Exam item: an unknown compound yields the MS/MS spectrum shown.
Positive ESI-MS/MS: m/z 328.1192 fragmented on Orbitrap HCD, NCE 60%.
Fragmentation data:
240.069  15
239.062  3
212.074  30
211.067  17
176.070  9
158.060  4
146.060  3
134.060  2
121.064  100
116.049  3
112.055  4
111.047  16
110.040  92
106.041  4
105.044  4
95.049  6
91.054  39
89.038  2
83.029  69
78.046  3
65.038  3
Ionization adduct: [M+H]+
Write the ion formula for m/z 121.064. C8H9O+
Lost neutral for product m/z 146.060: C7H7FN4O
Do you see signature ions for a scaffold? 91.054 = benzyl/tropylium
Elemental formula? C16H14FN5O2
Top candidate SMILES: COc1cccc(CNC(=O)c2nnn(-c3ccc(F)cc3)n2)c1
